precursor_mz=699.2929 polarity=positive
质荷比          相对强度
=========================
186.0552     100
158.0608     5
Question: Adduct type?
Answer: [2M+H]+
Question: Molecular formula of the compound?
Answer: C20H19N3O3
Question: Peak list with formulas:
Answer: 186.0552 C11H8NO2+, 158.0608 C10H8NO+
Question: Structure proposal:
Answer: CCNC(=O)c1cccc(NC(=O)Cn2c(=O)ccc3ccccc32)c1
Question: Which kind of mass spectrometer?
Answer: Bruker timsTOF Pro 2
Question: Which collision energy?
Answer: 40 eV
Question: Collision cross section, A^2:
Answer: 259.4
